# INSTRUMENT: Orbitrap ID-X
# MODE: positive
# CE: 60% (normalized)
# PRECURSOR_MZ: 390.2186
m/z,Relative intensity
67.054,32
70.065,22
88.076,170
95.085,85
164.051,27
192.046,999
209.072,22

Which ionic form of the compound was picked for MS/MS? [M+H]+
Calculate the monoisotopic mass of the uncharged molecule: 389.2115
Proposed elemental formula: C21H28FN3O3
Total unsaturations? 9
Suggested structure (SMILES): O=C1CCc2cc(C(=O)NCC3(N4CCOCC4)CCCCC3)c(F)cc2N1
